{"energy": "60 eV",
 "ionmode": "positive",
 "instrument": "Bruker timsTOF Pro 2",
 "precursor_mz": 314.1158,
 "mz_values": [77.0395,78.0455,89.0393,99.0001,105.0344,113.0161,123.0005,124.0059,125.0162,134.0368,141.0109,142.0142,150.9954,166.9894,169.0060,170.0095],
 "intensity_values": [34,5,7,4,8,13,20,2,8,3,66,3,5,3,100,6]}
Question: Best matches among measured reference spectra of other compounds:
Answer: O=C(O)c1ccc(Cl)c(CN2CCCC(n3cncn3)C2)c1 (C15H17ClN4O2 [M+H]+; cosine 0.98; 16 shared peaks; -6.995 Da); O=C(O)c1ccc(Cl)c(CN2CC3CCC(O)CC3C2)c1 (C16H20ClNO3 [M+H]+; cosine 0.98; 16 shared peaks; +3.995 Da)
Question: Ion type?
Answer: [M+H]+
Question: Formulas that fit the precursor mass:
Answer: C15H20ClNO4 (+1.4 ppm), C11H21FNO6P (-1.7 ppm), C16H16ClN5 (-2.9 ppm), C14H17F2N3OS (+7.9 ppm); 46 CHNOPSFCl formulas within 10 ppm
Question: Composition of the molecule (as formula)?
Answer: C15H20ClNO4
Question: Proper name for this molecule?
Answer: 4-chloro-3-{[2-(ethoxymethyl)morpholin-4-yl]methyl}benzoic acid
Question: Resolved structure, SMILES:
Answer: CCOCC1CN(Cc2cc(C(=O)O)ccc2Cl)CCO1
